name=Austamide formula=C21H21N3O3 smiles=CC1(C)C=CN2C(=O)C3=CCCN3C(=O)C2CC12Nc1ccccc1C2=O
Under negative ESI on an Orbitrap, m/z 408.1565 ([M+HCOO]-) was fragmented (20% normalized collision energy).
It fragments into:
       m/z     Height      label
================================
   44.9978         10
  144.0454          8    C9H6NO-
  163.0513        100  C8H7N2O2-
  198.0922         35  C13H12NO-
  362.1504         26 C21H20N3O3-
